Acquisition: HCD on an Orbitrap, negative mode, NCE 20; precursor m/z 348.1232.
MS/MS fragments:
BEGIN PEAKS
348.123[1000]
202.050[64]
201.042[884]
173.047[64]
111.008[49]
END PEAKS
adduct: [M-H]-
neutral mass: 349.1314
candidate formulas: C11H17F2N7O4 (-1.5 ppm), C14H21F6NS (+1.7 ppm), C19H21F2NOS (-2.0 ppm), C21H19NO4 (-2.7 ppm); 36 CHNOPSFCl formulas within 5 ppm
formula: C21H19NO4
fragments: 202.050 C11H8NO3-; 201.042 C11H7NO3-; 173.047 C10H7NO2-
groups: amide, ketone, benzene ring, furan
smiles: Cc1ccc(C(=O)C(C)Oc2cccc(NC(=O)c3ccco3)c2)cc1
